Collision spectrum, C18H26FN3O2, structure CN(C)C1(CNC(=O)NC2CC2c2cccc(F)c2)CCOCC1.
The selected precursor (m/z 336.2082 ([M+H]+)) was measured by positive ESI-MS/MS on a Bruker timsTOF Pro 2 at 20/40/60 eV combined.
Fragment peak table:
336.2091 (991) [C18H27FN3O2+] | 291.1510 (751) [C16H20FN2O2+] | 152.0875 (999) [C9H11FN+] | 135.0609 (415) [C9H8F+] | 115.0544 (201) [C9H7+] | 114.0918 (146) [C6H12NO+] | 109.0451 (486) [C7H6F+] | 97.0651 (302) [C6H9O+]
Ion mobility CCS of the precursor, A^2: 179.3
